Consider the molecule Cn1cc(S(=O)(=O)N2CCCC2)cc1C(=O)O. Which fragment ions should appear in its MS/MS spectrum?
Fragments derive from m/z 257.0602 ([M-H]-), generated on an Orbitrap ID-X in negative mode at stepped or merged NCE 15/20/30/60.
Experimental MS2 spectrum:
213.070 ... 1.00 = C9H13N2O2S-
63.962 ... 0.32 = O2S-
141.996 ... 0.24 = C5H4NO2S-
144.012 ... 0.14 = C5H6NO2S-
134.028 ... 0.13 = C4H8NO2S-
257.060 ... 0.12 = C10H13N2O4S-
64.970 ... 0.09 = HO2S-
143.004 ... 0.08 = C5H5NO2S-
